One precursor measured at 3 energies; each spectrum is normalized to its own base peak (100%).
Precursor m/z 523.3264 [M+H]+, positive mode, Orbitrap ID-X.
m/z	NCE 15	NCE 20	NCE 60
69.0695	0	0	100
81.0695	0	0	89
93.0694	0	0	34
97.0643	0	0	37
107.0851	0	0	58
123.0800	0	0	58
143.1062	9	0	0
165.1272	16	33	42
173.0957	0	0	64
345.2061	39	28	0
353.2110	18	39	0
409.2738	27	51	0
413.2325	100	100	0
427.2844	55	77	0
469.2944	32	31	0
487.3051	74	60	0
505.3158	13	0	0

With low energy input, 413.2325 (C25H33O5+) is the prominent product ion; with high energy input, 69.0695 (C5H9+) is.
{"fragments": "505.3158 C29H45O7+, 487.3051 C29H43O6+, 469.2944 C29H41O5+, 427.2844 C27H39O4+, 413.2325 C25H33O5+, 409.2738 C27H37O3+, 353.2110 C23H29O3+, 345.2061 C21H29O4+", "formula": "C29H46O8", "smiles": "CC(=O)OC1CC2(C)C(CC1O)C(=O)C=C1C2CCC2(C)C(C(C)(O)C(O)CCC(C)(C)O)CCC12O", "name": "2-O-Acetyl-20-hydroxyecdysone", "main_genus": "Rhaponticum"}
